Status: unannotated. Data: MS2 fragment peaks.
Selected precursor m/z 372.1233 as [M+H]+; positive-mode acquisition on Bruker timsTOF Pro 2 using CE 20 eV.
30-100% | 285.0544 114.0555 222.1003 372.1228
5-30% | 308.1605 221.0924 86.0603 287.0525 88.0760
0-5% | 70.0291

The [M+H]+ assignment implies a neutral mass of 372.1233 - 1.0073 = 371.1160 Da.
Taking C15H21N3O6S from the 104 candidates at 10 ppm (+2.5 ppm error, RDBE 7).
My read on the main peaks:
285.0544 C11H13N2O5S+, loss of morpholine (C4H9NO)
221.0924 C11H13N2O3+, loss of C4H9NO3S
114.0555 C5H8NO2+, loss of C10H14N2O4S
88.0760 C4H10NO+, loss of C11H12N2O5S
86.0603 C4H8NO+, loss of C11H14N2O5S
70.0291 C3H4NO+, loss of C12H18N2O5S
Assign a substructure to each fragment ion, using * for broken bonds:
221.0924 *Nc1cccc(OC(=O)N2CCOCC2)c1
114.0555 *C(=O)N1CCOCC1
In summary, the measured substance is O=C(Oc1cccc(NS(=O)(=O)N2CCOCC2)c1)N1CCOCC1, of composition C15H21N3O6S.
